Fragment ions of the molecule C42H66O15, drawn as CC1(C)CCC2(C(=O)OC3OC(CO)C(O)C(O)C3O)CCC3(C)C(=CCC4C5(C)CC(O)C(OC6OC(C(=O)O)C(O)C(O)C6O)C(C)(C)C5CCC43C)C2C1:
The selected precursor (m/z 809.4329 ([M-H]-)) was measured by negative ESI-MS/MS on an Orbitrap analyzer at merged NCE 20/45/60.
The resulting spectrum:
75.008(100); 85.029(76); 113.024(66); 471.346(23); 71.014(15); 57.034(15); 99.008(14); 116.011(12).
